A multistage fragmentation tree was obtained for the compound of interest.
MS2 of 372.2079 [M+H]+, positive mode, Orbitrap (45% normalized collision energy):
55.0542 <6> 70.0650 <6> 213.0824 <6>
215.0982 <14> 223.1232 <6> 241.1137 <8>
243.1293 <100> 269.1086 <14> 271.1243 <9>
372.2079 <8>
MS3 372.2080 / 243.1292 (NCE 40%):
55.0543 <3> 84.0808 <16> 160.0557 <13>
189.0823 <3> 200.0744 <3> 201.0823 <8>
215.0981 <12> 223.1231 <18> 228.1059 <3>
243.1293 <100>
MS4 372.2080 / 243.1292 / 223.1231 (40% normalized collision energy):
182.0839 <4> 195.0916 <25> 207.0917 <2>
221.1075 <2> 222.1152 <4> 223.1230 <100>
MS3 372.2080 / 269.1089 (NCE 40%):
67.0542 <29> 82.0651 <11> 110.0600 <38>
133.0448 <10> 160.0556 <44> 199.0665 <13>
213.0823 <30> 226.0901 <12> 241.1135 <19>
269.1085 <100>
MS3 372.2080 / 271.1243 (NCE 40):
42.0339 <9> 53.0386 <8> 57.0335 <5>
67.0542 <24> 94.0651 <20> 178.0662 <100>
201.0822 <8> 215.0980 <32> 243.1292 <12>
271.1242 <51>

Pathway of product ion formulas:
C21H27FN3O2+, minus C6H11NO2 gives C15H16FN2+, minus FH gives C15H15N2+
C21H27FN3O2+, minus C5H13NO gives C16H14FN2O+
C21H27FN3O2+, minus C5H11NO gives C16H16FN2O+
1. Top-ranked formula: C21H26FN3O2
2. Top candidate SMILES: COCc1cc(N2CCCC(C(=O)NCC3CC3)C2)c2cc(F)ccc2n1
